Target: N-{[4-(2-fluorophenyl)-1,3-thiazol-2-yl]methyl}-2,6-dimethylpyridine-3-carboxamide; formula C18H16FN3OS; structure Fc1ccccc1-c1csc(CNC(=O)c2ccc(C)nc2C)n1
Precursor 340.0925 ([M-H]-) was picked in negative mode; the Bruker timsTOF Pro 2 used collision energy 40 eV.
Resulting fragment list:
158.0072 999 C9H4NS-
81.9759 109 C3NS-
178.0133 82 C9H5FNS-
Collision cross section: 187.3
